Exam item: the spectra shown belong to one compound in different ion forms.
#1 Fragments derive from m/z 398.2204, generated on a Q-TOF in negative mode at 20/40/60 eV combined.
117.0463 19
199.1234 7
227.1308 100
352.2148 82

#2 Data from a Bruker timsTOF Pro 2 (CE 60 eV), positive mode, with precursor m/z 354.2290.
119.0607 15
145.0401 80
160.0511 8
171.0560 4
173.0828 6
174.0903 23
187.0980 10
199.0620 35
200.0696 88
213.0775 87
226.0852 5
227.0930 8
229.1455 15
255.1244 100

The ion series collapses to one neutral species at 353.2222 from 398.2204 as [M+HCOO]-, 353.2217 from 354.2290 as [M+H]+.
formula	C20H27N5O
fragments	from the [M+HCOO]- precursor, 352.2148 C20H26N5O-; 227.1308 C13H15N4-; 199.1234 C13H15N2-; 117.0463 C7H5N2-
smiles	C1CCCCc2nnc(-c3ccc(NC(=O)NC4CCCCC4)cc3)n21
